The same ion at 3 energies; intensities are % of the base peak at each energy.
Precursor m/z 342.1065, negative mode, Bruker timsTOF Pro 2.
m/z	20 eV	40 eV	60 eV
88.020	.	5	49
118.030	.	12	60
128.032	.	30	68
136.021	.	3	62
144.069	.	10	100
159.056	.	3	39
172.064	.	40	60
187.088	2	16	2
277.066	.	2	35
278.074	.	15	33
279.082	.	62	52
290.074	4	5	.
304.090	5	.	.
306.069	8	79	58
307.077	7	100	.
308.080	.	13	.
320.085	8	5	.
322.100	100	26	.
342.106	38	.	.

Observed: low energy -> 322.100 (C18H13FN3O2-) base peak; high energy -> 144.069 (C9H8N2-) base peak.
Ion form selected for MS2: [M-H]-. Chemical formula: C18H15F2N3O2. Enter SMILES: COc1cccc(-c2nc(C(=O)Nc3ccc(F)cc3F)c(C)[nH]2)c1.
